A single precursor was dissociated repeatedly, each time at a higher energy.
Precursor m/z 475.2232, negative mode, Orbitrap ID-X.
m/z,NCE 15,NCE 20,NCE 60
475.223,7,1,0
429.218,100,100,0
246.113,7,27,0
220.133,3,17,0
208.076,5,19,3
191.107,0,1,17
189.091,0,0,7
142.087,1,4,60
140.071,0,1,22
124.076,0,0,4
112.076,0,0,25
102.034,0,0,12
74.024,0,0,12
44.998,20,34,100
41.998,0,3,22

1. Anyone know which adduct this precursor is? [M+HCOO]-
2. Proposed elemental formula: C27H30N2O3
3. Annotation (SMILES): c1ccccc1C(NC(=O)NCC(O)(c1ccccc1)C1CCOCC1)c1ccccc1
